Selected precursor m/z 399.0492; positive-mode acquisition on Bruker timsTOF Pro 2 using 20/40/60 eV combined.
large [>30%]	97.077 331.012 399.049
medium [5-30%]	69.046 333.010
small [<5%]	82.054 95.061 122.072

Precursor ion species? [M+H]+. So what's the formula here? C15H19BrN4O2S. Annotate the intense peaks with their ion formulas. 331.012 C12H16BrN2O2S+; 97.077 C5H9N2+; 82.054 C4H6N2+; 69.046 C3H5N2+. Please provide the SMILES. Cc1c(Br)cccc1S(=O)(=O)N1CCN(C)C(c2ncc[nH]2)C1.
